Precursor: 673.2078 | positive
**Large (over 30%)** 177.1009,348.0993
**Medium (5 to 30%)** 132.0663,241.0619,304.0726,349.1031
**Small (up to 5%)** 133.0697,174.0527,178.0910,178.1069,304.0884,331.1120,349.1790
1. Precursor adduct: [2M+Na]+
2. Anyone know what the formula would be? C14H19N3O4S
3. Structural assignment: COCOc1ccc(NS(=O)(=O)c2cn(C(C)C)cn2)cc1
4. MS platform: Bruker timsTOF Pro 2
5. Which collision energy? 60 eV
6. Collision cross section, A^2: 251.1
